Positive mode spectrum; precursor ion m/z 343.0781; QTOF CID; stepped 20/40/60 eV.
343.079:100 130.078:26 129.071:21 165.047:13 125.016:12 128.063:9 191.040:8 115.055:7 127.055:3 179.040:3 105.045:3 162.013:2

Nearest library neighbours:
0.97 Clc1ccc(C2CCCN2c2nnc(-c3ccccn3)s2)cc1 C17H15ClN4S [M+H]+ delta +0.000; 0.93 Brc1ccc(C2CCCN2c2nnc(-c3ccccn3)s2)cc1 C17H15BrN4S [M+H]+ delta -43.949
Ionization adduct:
[M+H]+
neutral_monoisotopic_mass:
342.0706
MolecularFormula:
C17H15ClN4S
Formula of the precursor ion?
C17H16ClN4S+
Assign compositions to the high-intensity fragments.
130.078 C10H10+; 129.071 C10H9+; 128.063 C10H8+; 127.055 C10H7+; 125.016 C5H5N2S+; 115.055 C9H7+
Structure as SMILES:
Clc1cccc(C2CCCN2c2nnc(-c3ccccn3)s2)c1
